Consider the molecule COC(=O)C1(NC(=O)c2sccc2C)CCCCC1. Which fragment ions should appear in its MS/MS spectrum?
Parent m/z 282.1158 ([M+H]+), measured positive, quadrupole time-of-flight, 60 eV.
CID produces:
125.0066(100%)(C6H5OS+) 97.0113(31%)(C5H5S+) 127.0029(6%) 68.9796(2%)
